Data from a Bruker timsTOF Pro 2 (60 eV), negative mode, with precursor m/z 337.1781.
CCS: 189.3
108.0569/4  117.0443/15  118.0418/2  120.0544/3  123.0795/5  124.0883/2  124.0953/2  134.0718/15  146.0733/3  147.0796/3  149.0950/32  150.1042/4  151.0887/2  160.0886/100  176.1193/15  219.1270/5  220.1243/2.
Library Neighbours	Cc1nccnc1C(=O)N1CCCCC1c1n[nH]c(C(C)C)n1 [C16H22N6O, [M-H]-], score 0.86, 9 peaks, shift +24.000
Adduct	[M-H]-
Candidate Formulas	C18H22N6O (-0.4 ppm), C12H27ClN6O3 (+6.1 ppm), C14H28ClFN4O2 (-9.2 ppm); 34 CHNOPSFCl formulas within 10 ppm
Formula	C18H22N6O
Precursor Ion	C18H21N6O-
Fragments	134.0718 C7H8N3-, 120.0544 C6H6N3-, 117.0443 C7H5N2-, 108.0569 C5H6N3-
Groups	amide; nitrile; pyridine; piperidine
Smiles	Cc1nc(C(=O)N2CCCCC2c2n[nH]c(C(C)C)n2)ccc1C#N
